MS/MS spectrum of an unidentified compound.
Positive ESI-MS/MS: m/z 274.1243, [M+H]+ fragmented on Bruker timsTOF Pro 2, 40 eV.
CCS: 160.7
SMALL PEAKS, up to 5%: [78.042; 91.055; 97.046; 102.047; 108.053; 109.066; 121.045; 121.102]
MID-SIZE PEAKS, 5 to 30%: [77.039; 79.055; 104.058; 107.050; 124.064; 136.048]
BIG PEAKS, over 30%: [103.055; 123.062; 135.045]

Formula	C16H16FNO2
Smiles	c1cc(C)cc(C(=O)NCCc2ccc(F)cc2)c1O
Name	N-[2-(4-fluorophenyl)ethyl]-2-hydroxy-5-methylbenzamide
